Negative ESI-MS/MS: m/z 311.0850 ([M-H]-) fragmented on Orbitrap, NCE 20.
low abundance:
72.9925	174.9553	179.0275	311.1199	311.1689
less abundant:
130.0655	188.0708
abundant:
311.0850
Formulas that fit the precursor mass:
C12H17ClN6S (-0.4 ppm), C10H19ClFN4O2P (+1.5 ppm), C17H16N2O2S (-3.1 ppm), C15H10F2N6 (-3.9 ppm); 31 CHNOPSFCl formulas within 5 ppm
Formula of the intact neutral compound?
C17H16N2O2S
Peak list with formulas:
130.0655 C9H8N-
Total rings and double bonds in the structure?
11
SMILES:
Cc1ccc(CC(=O)Nc2cc(-c3ccc(C)s3)no2)cc1
What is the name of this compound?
2-(4-METHYLPHENYL)-N-[3-(5-METHYLTHIOPHEN-2-YL)-1,2-OXAZOL-5-YL]ACETAMIDE
